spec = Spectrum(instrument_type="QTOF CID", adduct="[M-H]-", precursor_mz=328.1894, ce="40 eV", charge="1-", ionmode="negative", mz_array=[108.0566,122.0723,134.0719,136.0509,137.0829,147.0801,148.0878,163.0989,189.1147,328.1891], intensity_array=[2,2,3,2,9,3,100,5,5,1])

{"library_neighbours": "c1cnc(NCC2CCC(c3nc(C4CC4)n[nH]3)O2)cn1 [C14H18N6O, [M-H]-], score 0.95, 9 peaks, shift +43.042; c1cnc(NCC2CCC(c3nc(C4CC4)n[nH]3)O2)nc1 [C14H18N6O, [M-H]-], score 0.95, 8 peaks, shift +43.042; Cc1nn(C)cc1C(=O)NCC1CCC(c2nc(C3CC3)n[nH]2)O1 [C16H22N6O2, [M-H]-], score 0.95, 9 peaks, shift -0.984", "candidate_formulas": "C16H23N7O (+0.8 ppm), C16H31N3S2 (+2.2 ppm), C15H27F4NO2 (-3.4 ppm), C11H23F4N7 (+4.8 ppm), C18H32ClNS (+6.9 ppm); 22 CHNOPSFCl formulas within 10 ppm", "formula": "C16H23N7O", "precursor_ion": "C16H22N7O-", "fragments": "163.0989 C8H11N4-, 148.0878 C8H10N3-, 137.0829 C6H9N4-", "groups": "pyrimidine", "smiles": "CN(C)c1nccc(NCC2CCC(c3nc(C4CC4)n[nH]3)O2)n1", "name": "N4-{[(2R,5S)-5-(3-cyclopropyl-1H-1,2,4-triazol-5-yl)oxolan-2-yl]methyl}-N2,N2-dimethylpyrimidine-2,4-diamine"}
